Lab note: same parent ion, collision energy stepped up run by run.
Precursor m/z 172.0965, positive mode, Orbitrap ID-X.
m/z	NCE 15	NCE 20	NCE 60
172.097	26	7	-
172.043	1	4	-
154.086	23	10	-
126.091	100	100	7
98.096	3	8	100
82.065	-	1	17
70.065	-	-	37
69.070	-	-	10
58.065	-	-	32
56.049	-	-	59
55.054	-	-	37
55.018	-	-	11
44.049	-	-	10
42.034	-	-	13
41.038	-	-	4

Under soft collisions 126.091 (C7H12NO+) leads; under hard collisions 98.096 (C6H12N+) leads.
Q: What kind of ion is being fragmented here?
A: [M+H]+
Q: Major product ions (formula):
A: 154.086 C8H12NO2+, 126.091 C7H12NO+, 98.096 C6H12N+, 82.065 C5H8N+, 70.065 C4H8N+, 58.065 C3H8N+, 56.049 C3H6N+, 55.054 C4H7+
Q: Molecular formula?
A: C8H13NO3
Q: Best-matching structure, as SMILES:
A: C1CCCC(=O)N1C(C)C(=O)O
